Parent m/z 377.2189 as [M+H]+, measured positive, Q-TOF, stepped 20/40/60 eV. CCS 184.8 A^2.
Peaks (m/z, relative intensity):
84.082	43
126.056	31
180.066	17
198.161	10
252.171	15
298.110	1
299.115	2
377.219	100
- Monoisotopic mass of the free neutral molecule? 376.2111
- Precursor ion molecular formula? C19H29N4O4+
- Annotate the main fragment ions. 252.171 C13H22N3O2+; 198.161 C10H20N3O+; 180.066 C9H10NO3+; 126.056 C6H8NO2+; 84.082 C5H10N+
- Peak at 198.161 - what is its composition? C10H20N3O+
- The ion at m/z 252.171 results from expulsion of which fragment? C6H7NO2
- Which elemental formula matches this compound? C19H28N4O4
- How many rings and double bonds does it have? 8
- Which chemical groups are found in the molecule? amide, phenol, tertiary amine, pyridine, piperazine, pyrrolidine
- Proposed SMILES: Cc1cc(O)cc(=O)n1CCC(=O)N1CCN(C(=O)CN2CCCC2)CC1
